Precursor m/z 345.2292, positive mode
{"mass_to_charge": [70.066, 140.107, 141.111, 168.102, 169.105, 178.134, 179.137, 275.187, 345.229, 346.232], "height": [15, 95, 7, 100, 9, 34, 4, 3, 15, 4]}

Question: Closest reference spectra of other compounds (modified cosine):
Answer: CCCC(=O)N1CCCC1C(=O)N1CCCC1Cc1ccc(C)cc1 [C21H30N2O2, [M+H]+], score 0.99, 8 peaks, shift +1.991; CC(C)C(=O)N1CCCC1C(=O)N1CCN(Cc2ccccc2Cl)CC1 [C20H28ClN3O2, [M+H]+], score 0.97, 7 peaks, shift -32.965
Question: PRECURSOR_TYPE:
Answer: [M+H]+
Question: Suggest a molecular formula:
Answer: C19H28N4O2
Question: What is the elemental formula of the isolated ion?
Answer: C19H29N4O2+
Question: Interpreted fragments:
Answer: 178.134 C10H16N3+; 168.102 C9H14NO2+; 140.107 C8H14NO+
Question: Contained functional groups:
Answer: amide, piperidine, pyrrolidine, pyrimidine
Question: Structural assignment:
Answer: n1ccc(C)nc1C1CCN(C(=O)C2CCCN2C(=O)CCC)CC1
Question: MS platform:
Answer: Bruker timsTOF Pro 2
Question: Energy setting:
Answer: 20 eV
Question: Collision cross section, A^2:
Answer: 181.0
